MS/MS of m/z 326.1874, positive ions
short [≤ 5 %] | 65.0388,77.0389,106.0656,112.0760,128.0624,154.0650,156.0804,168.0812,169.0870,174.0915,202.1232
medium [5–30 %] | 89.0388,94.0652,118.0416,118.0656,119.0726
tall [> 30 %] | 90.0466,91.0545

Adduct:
[M+H]+
Exact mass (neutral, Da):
325.1790
State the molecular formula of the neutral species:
C19H23N3O2
Formula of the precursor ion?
C19H24N3O2+
What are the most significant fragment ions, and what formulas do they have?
119.0726 C8H9N+, 118.0656 C8H8N+, 94.0652 C6H8N+, 91.0545 C7H7+, 90.0466 C7H6+, 89.0388 C7H5+, 77.0389 C6H5+, 65.0388 C5H5+
Proposed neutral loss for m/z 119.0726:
C11H15N2O2
SMILES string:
C(=O)(c1ccc(Cn2nc(C)cc2C)cc1)N1CC(O)C2(CC2)C1
What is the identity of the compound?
5-{4-[(3,5-dimethyl-1H-pyrazol-1-yl)methyl]benzoyl}-5-azaspiro[2.4]heptan-7-ol
Which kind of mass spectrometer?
Bruker timsTOF Pro 2
Energy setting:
60 eV
Collision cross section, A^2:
189.5
